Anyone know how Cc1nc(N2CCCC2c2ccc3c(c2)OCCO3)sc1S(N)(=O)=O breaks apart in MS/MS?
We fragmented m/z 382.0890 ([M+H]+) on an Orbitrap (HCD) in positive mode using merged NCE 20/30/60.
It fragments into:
{"msms": [[91.054, 3.8, "C7H7+"], [105.070, 6.3, "C8H9+"], [112.021, 6.1], [115.054, 9.0, "C9H7+"], [117.070, 29.1, "C9H9+"], [118.041, 6.0, "C8H6O+"], [131.085, 2.2, "C10H11+"], [133.065, 9.8, "C9H9O+"], [145.065, 12.5, "C10H9O+"], [146.072, 3.8, "C10H10O+"], [149.060, 9.7, "C9H9O2+"], [165.048, 2.8, "C8H9N2S+"], [174.068, 28.8, "C11H10O2+"], [189.091, 64.6, "C12H13O2+"], [206.005, 3.1, "C5H8N3O2S2+"], [246.036, 100.0, "C8H12N3O2S2+"], [382.089, 22.0, "C16H20N3O4S2+"]]}
